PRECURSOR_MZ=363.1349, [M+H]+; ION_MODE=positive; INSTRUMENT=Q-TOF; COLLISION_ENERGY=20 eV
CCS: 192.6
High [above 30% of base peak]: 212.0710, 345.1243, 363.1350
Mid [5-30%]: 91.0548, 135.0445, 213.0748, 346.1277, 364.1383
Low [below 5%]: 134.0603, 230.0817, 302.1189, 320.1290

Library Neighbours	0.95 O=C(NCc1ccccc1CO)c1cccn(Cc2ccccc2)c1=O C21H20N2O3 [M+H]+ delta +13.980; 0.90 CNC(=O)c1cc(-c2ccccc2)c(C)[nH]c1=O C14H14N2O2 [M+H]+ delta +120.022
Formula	C21H18N2O4
Fragments	345.1243 C21H17N2O3+; 212.0710 C13H10NO2+; 135.0445 C8H7O2+; 91.0548 C7H7+
Diagnostic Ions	91.0548 = benzyl/tropylium
Rdbe	14
Smiles	C(c1ccccc1)n1cccc(C(=O)NCc2cccc(C(=O)O)c2)c1=O
